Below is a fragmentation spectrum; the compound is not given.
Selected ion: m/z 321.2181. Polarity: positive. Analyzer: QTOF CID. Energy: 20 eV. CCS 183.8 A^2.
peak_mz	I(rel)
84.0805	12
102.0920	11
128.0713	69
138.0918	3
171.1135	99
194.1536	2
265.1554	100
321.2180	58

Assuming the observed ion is [M+H]+, M is 321.2181 - 1.0073 = 320.2108 Da.
15 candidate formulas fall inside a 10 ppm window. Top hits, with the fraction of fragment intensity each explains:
C11H28N8OS +0.5 ppm, 77%
C18H28N2O3 +2.6 ppm, 100%
C12H29N6O2P +5.8 ppm, 100%
C11H25FN8O2 +7.4 ppm, 100%
Parsimony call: C18H28N2O3 (+2.6 ppm, RDBE 6) beats C12H29N6O2P, which covers the fragments equally but needs more heteroatom kinds.
Assign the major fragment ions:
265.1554 C14H21N2O3+, loss of butene (C4H8)
171.1135 C8H15N2O2+, loss of C10H14O
128.0713 C6H10NO2+, loss of C12H19NO
102.0920 C5H12NO+, loss of C13H17NO2
84.0805 C5H10N+, loss of C13H19NO3; tetrahydropyridinium (piperidine type)
Matched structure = N-[2-(2-tert-butylphenoxy)ethyl]-4-hydroxypiperidine-1-carboxamide, C18H28N2O3, CC(C)(C)c1ccccc1OCCNC(=O)N1CCC(O)CC1
